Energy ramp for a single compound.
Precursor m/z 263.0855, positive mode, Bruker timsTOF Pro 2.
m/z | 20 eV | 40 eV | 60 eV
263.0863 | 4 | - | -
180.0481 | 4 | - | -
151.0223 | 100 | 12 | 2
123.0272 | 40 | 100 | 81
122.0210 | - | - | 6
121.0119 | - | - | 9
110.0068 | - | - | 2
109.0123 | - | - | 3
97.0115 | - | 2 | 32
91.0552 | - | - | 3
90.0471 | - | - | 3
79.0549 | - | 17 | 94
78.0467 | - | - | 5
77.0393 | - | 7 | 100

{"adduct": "[M+H]+", "formula": "C13H14N2O2S", "name": "3-cyclopropyl-N-[(5-methyl-1,2-oxazol-3-yl)methyl]thiophene-2-carboxamide", "smiles": "Cc1cc(CNC(=O)c2sccc2C2CC2)no1"}
